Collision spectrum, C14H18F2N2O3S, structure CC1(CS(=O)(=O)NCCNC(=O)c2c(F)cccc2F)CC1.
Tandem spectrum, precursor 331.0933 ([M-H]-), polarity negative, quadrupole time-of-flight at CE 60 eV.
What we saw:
72.0008 2
73.0089 17
93.0152 100
113.0202 20
